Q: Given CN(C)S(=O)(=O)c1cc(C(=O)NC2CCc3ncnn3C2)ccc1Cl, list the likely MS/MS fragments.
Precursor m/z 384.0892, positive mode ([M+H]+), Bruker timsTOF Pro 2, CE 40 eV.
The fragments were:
above 30% of base peak | 122.072 [C6H8N3+] 140.082 202.957 [C7H4ClO3S+] 245.999 [C9H9ClNO3S+]
5-30% | 138.995 [C7H4ClO+] 167.001 276.078 384.089 [C15H19ClN5O3S+]
Collision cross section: 188.2
